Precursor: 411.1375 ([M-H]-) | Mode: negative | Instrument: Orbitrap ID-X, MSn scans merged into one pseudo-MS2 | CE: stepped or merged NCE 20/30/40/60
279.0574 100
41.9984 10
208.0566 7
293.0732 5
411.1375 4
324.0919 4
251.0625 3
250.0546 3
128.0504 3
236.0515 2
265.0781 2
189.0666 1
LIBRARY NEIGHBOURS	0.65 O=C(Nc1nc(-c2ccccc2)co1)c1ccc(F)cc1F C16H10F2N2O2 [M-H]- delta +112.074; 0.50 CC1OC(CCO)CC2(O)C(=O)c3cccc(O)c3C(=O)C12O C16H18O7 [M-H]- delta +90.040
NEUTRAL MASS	412.1435
CANDIDATE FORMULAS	C14H25F5N2O4S (-1.8 ppm), C13H26FN6O4PS (-2.5 ppm), C22H21FN2O5 (+3.2 ppm), C22H21F5O2 (-3.4 ppm); 89 CHNOPSFCl formulas within 5 ppm
FORMULA	C22H21FN2O5
DIAGNOSTIC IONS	41.9984 = cyanate
RDBE	13
SMILES	CCOC(=O)COc1cc(-c2ccc(F)cc2)nc2ccc(NC(=O)COC)cc12
NAME	ETHYL 2-{[2-(4-FLUOROPHENYL)-6-(2-METHOXYACETAMIDO)QUINOLIN-4-YL]OXY}ACETATE
